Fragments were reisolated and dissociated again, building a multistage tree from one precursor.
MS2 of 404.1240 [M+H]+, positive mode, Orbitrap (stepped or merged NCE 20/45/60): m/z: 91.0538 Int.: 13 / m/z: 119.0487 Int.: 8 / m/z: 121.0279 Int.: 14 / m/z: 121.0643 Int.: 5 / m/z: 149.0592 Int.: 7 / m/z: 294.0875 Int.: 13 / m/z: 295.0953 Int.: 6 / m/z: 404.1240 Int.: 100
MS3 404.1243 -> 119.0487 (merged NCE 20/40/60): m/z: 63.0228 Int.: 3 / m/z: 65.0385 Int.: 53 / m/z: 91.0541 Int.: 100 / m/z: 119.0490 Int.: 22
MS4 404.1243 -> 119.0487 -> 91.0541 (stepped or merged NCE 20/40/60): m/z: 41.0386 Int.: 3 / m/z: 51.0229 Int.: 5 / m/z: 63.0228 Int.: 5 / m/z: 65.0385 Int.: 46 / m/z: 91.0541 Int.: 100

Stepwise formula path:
C22H18N3O5+ -(C14H11N3O4)-> C8H7O+ -(CO)-> C7H7+
FORMULA	C22H17N3O5
SMILES	O=C(Nc1cnn(CC2COc3ccccc3O2)c1)c1cc(=O)c2ccccc2o1
